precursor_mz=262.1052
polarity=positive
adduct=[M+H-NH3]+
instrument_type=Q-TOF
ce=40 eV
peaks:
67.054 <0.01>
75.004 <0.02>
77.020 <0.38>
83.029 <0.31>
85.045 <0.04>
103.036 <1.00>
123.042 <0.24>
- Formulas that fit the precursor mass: C12H17F3N2O2 (+0.9 ppm), C8H19N6O3P (-4.1 ppm), C18H15FN2 (+9.2 ppm); 20 CHNOPSFCl formulas within 10 ppm
- Provide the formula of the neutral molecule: C12H17F3N2O2
- MS2 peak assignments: 123.042 C5H6F3+; 103.036 C5H5F2+; 85.045 C5H6F+; 83.029 C5H4F+; 77.020 C3H3F2+
- Structure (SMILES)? NC(=O)C1CCC(NC(=O)C2(C(F)(F)F)CCC2)C1
